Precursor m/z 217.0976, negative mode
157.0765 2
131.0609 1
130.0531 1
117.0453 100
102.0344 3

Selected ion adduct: [M-H]-. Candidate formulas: C7H15ClN6 (+0.9 ppm), C7H14F4N2O (+3.0 ppm), C12H14N2O2 (-3.0 ppm). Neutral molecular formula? C12H14N2O2. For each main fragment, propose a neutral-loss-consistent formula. 117.0453 C7H5N2-, 102.0344 C7H4N-. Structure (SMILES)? CC(C)C(C(=O)O)n1cnc2ccccc21. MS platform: Orbitrap ID-X. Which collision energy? 60% (normalized).
